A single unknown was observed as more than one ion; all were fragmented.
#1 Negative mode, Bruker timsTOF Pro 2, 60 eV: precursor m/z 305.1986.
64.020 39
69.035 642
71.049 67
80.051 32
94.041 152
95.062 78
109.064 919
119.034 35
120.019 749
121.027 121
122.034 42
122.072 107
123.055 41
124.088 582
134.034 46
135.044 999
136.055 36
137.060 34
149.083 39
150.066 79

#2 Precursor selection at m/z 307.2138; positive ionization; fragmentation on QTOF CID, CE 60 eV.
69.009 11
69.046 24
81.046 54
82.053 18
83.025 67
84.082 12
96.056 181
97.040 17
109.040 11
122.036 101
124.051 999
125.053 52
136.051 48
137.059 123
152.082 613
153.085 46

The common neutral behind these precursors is 306.2059 from 305.1986 as [M-H]-, 306.2065 from 307.2138 as [M+H]+.
Provide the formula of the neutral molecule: C16H26N4O2. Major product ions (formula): from the [M+H]+ precursor, 152.082 C7H10N3O+, 137.059 C8H9O2+, 124.051 C5H6N3O+, 122.036 C5H4N3O+, 96.056 C4H6N3+. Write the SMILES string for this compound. CCc1cc(NC(=O)N2CCC(OCC3CC3)CC2)n(C)n1.
